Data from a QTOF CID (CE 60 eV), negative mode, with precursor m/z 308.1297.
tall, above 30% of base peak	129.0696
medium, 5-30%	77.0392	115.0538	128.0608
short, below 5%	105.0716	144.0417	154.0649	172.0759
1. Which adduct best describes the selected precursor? [M-H]-
2. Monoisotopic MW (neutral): 309.1365
3. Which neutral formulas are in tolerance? C19H19NO3 (+1.6 ppm), C12H16FN7O2 (+6.6 ppm), C14H25F2NS2 (-8.6 ppm); 31 CHNOPSFCl formulas within 10 ppm
4. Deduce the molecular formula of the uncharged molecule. C19H19NO3
5. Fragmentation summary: 172.0759 C11H10NO-, 129.0696 C10H9-, 128.0608 C10H8-, 115.0538 C9H7-, 77.0392 C6H5-
6. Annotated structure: Cc1cccc(C2(C(=O)NCc3ccc(C(=O)O)cc3)CC2)c1
